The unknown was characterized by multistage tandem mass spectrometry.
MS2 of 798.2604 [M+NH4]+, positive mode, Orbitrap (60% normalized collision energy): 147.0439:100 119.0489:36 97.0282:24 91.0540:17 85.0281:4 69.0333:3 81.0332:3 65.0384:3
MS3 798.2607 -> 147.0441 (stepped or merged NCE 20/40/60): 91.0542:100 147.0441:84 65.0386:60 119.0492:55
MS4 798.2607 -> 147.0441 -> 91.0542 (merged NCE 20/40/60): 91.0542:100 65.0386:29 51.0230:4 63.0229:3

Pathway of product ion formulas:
C39H44NO17+ -(C30H37NO15)-> C9H7O2+ -(C2O2)-> C7H7+
{"formula": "C39H40O17", "name": "Myricadenin A", "smiles": "O=C(C=Cc1ccc(O)cc1)OCC1OC(OC2(CO)OC(CO)C(OC(=O)C=Cc3ccc(O)cc3)C2O)C(OC(=O)C=Cc2ccc(O)cc2)C(O)C1O"}
